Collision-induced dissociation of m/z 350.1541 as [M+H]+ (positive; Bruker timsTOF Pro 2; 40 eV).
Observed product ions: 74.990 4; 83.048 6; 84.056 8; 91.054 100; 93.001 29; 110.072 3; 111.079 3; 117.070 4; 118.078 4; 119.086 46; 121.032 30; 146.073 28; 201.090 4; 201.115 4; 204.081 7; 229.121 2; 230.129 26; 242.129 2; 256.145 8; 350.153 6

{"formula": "C17H23N3O3S", "fragments": "256.145 C15H18N3O+; 230.129 C13H16N3O+; 146.073 C5H12N3S+; 121.032 C4H9O2S+; 119.086 C9H11+; 93.001 C2H5O2S+; 91.054 C7H7+; 84.056 C3H6N3+", "diagnostic_ions": "91.054 = benzyl/tropylium", "smiles": "CCC(C(=O)Nc1cnn(CCS(=O)(=O)CC)c1)c1ccccc1", "name": "N-{1-[2-(ethanesulfonyl)ethyl]-1H-pyrazol-4-yl}-2-phenylbutanamide"}
